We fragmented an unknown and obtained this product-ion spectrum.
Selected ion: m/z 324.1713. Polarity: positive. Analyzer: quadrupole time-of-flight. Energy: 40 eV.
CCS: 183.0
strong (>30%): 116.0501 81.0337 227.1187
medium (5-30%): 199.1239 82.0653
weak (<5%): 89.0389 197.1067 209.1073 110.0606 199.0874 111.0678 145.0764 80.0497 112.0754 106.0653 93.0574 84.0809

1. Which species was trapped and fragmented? [M+H]+
2. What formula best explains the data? C19H21N3O2
3. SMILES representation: N#Cc1ccc(CN2CCC(C(=O)NCc3ccco3)CC2)cc1
